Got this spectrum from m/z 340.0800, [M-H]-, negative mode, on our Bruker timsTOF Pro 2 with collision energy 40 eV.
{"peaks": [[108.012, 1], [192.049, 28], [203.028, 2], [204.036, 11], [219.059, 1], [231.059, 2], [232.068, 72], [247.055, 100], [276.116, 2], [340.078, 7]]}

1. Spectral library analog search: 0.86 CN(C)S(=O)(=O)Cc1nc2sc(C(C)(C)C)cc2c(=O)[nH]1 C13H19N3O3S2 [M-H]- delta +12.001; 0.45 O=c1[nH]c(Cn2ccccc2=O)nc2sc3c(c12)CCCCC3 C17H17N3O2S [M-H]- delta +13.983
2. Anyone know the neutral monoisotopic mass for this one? 341.0868
3. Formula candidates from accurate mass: C14H19N3O3S2 (+1.4 ppm), C12H16N5O5P (-4.8 ppm), C8H19ClF3N5O2S (-8.0 ppm), C12H18F2NO6P (+9.7 ppm); 83 CHNOPSFCl formulas within 10 ppm
4. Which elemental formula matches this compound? C14H19N3O3S2
5. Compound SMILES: CN(C)S(=O)(=O)Cc1nc2sc3c(c2c(=O)[nH]1)CCCCC3
6. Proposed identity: N,N-dimethyl-1-{3-oxo-8-thia-4,6-diazatricyclo[7.5.0.0,2,7]tetradeca-1(9),2(7),5-trien-5-yl}methanesulfonamide
